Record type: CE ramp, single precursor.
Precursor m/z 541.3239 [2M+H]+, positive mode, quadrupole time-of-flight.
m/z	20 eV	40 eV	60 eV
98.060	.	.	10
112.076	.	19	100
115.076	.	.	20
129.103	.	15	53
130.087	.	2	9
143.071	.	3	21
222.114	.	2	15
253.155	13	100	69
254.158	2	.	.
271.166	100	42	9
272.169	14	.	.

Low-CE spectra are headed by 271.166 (C13H23N2O4+); high-CE spectra are headed by 112.076 (C6H10NO+).
{"fragments": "271.166 C13H23N2O4+, 253.155 C13H21N2O3+, 222.114 C12H16NO3+, 143.071 C7H11O3+, 129.103 C6H13N2O+, 115.076 C6H11O2+, 112.076 C6H10NO+", "formula": "C13H22N2O4", "smiles": "CN1CC(NC(=O)CC(C)(C)CC(=O)O)CCC1=O"}
